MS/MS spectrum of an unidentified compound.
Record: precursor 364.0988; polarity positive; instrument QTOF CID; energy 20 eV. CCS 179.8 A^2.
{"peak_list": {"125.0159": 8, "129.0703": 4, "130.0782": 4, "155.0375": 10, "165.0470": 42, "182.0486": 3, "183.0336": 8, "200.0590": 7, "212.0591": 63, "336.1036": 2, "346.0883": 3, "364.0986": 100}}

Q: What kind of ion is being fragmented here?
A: [M+H]+
Q: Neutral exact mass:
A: 363.0905
Q: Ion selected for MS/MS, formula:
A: C18H20Cl2N3O+
Q: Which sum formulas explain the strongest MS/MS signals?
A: 212.0591 C9H11ClN3O+, 200.0590 C8H11ClN3O+, 182.0486 C8H9ClN3+, 165.0470 C10H10Cl+, 155.0375 C7H8ClN2+, 130.0782 C10H10+, 129.0703 C10H9+, 125.0159 C7H6Cl+
Q: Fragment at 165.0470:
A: C10H10Cl+
Q: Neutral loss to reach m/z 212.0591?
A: C9H9Cl
Q: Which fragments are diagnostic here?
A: 125.0159 = chlorobenzyl
Q: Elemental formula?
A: C18H19Cl2N3O
Q: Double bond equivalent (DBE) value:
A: 10
Q: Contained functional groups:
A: amide; benzene ring; pyrimidine; aryl chloride
Q: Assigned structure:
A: C(c1ccccc1Cl)C1CN(C(=O)c2nc(C(C)C)ncc2Cl)C1
